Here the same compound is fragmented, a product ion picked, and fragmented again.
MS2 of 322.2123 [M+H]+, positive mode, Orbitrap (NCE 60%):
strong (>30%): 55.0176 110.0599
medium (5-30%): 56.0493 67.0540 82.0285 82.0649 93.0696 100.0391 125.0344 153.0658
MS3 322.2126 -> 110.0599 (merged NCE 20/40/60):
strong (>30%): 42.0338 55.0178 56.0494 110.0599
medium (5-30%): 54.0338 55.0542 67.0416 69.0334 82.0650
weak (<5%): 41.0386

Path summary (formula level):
C17H28N3O3+ -(C11H20N2O2)-> C6H8NO+
- Molecular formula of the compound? C17H27N3O3
- Which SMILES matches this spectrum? C(CCC(=O)NCc1cn(CC)c(=O)[nH]c1=O)C1CCCCC1
